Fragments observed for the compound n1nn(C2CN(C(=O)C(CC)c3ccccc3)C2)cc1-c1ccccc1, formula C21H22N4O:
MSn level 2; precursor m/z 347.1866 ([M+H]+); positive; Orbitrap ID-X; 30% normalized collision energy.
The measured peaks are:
347.186 (10, C21H23N4O+), 201.113 (17, C11H13N4+), 172.112 (4, C12H14N+), 146.071 (25, C8H8N3+), 145.101 (44), 119.085 (74, C9H11+), 91.054 (18, C7H7+), 56.049 (100, C3H6N+)
